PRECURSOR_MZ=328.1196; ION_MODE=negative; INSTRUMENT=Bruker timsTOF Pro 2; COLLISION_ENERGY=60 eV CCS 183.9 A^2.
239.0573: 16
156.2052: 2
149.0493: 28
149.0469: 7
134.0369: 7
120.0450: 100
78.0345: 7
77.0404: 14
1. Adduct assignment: [M-H]-
2. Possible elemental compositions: C9H21F2N7S2 (+0.3 ppm), C18H19NO5 (+1.7 ppm), C10H23N3O7S (+3.7 ppm), C13H25F2NO2S2 (-7.9 ppm), C13H23Cl2F2N3 (+9.6 ppm); 48 CHNOPSFCl formulas within 10 ppm
3. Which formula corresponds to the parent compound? C18H19NO5
4. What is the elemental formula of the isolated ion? C18H18NO5-
5. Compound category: Benzenoids / Benzene and substituted derivatives
6. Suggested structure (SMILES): c1(C(=O)NC(CC(=O)O)c2ccc(OC)c(OC)c2)ccccc1
